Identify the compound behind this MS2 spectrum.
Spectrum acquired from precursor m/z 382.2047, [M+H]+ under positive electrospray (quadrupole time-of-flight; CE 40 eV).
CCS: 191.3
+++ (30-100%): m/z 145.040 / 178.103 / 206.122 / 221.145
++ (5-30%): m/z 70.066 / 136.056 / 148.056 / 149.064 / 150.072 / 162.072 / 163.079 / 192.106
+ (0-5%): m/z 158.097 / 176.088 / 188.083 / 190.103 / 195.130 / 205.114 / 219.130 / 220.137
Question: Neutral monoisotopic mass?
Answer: 381.1965
Question: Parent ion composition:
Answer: C21H25FN5O+
Question: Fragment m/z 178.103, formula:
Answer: C11H13FN+
Question: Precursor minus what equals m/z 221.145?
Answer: C8H7N3O
Question: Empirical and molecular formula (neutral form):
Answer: C21H24FN5O
Question: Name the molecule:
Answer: N-{1-[5-fluoro-2-(4-methylpiperazin-1-yl)phenyl]ethyl}-1H-indazole-3-carboxamide
Question: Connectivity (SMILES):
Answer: CC(NC(=O)c1n[nH]c2ccccc12)c1cc(F)ccc1N1CCN(C)CC1
